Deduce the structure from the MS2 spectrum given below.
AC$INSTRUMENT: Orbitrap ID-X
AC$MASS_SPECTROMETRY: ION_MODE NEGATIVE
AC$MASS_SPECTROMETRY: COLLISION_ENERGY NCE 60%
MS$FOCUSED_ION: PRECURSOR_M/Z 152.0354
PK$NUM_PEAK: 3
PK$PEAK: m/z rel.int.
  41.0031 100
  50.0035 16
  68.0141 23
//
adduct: [M-H]-
neutral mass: 153.0426
precursor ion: C7H6NO3-
formula: C7H7NO3
smiles: O=C(O)c1conc1C1CC1
